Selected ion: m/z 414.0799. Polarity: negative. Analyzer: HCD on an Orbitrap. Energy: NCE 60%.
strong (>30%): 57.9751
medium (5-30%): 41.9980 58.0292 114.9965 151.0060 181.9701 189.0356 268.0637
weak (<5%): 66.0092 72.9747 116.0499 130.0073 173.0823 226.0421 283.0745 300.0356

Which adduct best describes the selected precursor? [M-H]-. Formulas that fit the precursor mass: C13H17ClF3N5O5 (+0.4 ppm), C19H18ClN5O2S (+0.5 ppm), C14H24Cl2F4NO2P (+3.4 ppm), C9H25Cl2FN7O2PS (-4.2 ppm); 112 CHNOPSFCl formulas within 5 ppm. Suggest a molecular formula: C19H18ClN5O2S. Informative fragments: 41.9980 = cyanate. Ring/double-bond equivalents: 13. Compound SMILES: N(C)C(=O)NC(=O)CSc1nnc(Cc2ccccc2)n1-c1ccc(Cl)cc1.
